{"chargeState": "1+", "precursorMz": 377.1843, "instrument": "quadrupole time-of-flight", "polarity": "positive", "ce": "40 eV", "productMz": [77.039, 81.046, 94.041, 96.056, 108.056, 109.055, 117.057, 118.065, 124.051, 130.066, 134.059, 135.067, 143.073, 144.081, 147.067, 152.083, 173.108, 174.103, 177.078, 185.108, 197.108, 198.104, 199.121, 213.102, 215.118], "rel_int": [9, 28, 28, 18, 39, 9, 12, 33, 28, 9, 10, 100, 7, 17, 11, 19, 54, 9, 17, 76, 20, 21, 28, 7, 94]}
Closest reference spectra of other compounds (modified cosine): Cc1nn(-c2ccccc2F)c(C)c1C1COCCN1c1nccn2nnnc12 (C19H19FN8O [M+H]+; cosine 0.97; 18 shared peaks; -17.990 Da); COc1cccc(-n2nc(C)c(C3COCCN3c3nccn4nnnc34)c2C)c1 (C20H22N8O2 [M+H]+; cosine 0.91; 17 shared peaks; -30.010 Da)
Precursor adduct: [M+H]+
Calculate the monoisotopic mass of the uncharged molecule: 376.1760
Possible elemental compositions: C19H20N8O (+2.7 ppm), C16H26F2N4O2S (+6.8 ppm), C13H24F4N4O4 (+9.7 ppm); 80 CHNOPSFCl formulas within 10 ppm
Which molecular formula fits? C19H20N8O
Key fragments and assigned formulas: 215.118 C13H15N2O+; 185.108 C12H13N2+; 173.108 C11H13N2+
Mass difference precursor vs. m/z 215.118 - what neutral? C6H6N6
Which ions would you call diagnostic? 77.039 = phenyl
Annotated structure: Cc1nn(-c2ccccc2)c(C)c1C1COCCN1c1nccn2nnnc12
